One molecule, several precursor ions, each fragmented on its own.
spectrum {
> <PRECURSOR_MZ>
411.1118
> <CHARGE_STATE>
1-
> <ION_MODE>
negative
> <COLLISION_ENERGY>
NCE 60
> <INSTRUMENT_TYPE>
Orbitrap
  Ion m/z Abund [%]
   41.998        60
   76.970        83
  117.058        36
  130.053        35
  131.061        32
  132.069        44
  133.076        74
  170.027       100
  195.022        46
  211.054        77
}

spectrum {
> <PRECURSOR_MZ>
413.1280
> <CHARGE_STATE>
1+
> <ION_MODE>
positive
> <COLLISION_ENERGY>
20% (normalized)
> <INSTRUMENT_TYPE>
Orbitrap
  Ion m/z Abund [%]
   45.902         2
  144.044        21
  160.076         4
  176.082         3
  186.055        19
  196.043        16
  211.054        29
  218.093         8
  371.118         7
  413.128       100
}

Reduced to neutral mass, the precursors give 412.1191 from 411.1118 as [M-H]-, 412.1207 from 413.1280 as [M+H]+.
{"formula": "C20H20N4O4S", "fragments": "from the [M-H]- precursor, 211.054 C9H11N2O2S-, 170.027 C7H8NO2S-, 133.076 C8H9N2-, 76.970 CHO2S-, 41.998 CNO-", "smiles": "c1ccccc1-c1noc(C)c1C(=O)NN=C(C)c1ccc(NS(C)(=O)=O)cc1"}
